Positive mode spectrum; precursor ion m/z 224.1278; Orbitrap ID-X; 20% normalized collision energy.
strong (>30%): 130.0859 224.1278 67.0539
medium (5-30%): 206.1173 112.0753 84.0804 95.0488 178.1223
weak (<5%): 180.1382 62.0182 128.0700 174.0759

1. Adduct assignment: [M+H]+
2. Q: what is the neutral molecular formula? C12H17NO3
3. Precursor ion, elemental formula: C12H18NO3+
4. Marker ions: 84.0804 = tetrahydropyridinium (piperidine type)
5. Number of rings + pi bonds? 5
6. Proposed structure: O=C(O)C1CCCN(C(=O)C2CC=CC2)C1
7. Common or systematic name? 1-(cyclopent-3-ene-1-carbonyl)piperidine-3-carboxylic acid
